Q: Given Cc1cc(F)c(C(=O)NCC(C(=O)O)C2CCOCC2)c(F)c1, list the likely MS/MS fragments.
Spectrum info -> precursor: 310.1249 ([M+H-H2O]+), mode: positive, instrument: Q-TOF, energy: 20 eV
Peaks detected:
67.0542;5.5% [C5H7+]
95.0492;86.2% [C6H7O+]
95.0843;12.5% [C7H11+]
139.0756;100.0% [C8H11O2+]
155.0307;29.6% [C8H5F2O+]
172.0583;18.3% [C8H8F2NO+]
256.1124;7.1% [C16H15FNO+]
310.1193;6.5%
CCS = 167.7
